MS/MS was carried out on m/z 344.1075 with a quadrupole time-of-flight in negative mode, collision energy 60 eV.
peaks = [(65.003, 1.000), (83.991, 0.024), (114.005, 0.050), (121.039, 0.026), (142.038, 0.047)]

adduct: [M-H]-
formula: C17H19N3O3S
precursor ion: C17H18N3O3S-
fragments: 65.003 C4HO-
groups: amide; thioether; pyridine; piperidine; furan
smiles: S(C)c1ccc(C(=O)NC2CCN(C(=O)c3ccncc3)CC2)o1
